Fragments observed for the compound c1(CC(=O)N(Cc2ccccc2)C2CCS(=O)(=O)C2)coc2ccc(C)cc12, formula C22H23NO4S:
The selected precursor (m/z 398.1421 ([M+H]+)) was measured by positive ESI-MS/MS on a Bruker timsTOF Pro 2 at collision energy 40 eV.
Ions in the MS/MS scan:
235.113 (18)
207.118 (22)
192.095 (6)
145.066 (100) <C10H9O+>
129.071 (3) <C10H9+>
115.055 (11) <C9H7+>
91.055 (51) <C7H7+>
CCS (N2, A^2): 190.8
